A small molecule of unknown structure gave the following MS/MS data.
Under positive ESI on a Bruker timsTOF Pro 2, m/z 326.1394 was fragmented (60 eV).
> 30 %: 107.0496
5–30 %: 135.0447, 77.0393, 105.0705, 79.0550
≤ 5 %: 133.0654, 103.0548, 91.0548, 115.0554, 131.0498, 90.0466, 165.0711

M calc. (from [M+H]+): 326.1394 - 1.0073 = 325.1321 Da
Accurate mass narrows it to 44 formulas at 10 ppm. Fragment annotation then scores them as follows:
C12H19N7O2S +0.1 ppm, 99%
C19H19NO4 +2.2 ppm, 100%
C12H16FN7O3 +6.9 ppm, 100%
Candidate C19H19NO4 preferred (+2.2 ppm, RDBE 11); candidates such as C12H16FN7O3 achieve the same coverage only with more heteroatom kinds.
How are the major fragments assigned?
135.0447 C8H7O2+, loss of C11H13NO2
107.0496 C7H7O+, loss of C12H13NO3
105.0705 C8H9+, loss of C11H11NO4
79.0550 C6H7+, loss of C13H13NO4
77.0393 C6H5+, loss of C13H15NO4; phenyl
Each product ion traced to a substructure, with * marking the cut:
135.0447 *Cc1ccc(C(=O)O)cc1
107.0496 *COc1ccccc1*
It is 4-{[1-(3,4-dihydro-2H-1-benzopyran-4-yl)-N-methylformamido]methyl}benzoic acid, C19H19NO4; SMILES string CN(Cc1ccc(C(=O)O)cc1)C(=O)C1CCOc2ccccc21.
